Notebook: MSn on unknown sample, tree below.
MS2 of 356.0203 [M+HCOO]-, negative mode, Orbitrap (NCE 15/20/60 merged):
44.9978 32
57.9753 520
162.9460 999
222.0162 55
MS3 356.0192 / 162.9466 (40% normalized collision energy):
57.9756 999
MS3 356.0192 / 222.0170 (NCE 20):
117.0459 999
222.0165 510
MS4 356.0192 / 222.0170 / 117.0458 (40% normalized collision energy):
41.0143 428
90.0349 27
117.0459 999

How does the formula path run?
C13H14N3O3S3-, minus C10H11NO3 gives C3H3N2S3-
Top-ranked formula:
C12H13N3OS3
Proposed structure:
CSc1nsc(SCCC(=O)Nc2ccccc2)n1
